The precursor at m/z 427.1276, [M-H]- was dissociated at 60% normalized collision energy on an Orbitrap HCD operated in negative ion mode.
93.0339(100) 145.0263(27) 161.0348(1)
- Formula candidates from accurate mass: C23H19F3N2O3 (+0.2 ppm), C14H29F4N2O2PS2 (+1.1 ppm), C19H18F2N8S (+1.3 ppm), C17H25Cl2F3N4O (-2.0 ppm), C17H24N4O7S (-4.0 ppm); 115 CHNOPSFCl formulas within 5 ppm
- Which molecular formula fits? C23H19F3N2O3
- Major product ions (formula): 93.0339 C6H5O-
- Functional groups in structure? amide; benzene ring; trifluoromethyl
- Please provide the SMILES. O=C(NCCOc1ccccc1)c1ccccc1NC(=O)c1ccccc1C(F)(F)F
